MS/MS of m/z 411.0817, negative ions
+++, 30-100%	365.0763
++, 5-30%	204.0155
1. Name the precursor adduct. [M+HCOO]-
2. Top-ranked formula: C20H15FN2O2S
3. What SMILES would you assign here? O=C(Nc1ccc2c(c1)N(C(=O)c1cccs1)CC2)c1ccc(F)cc1
4. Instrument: Orbitrap ID-X
5. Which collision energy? NCE 20%
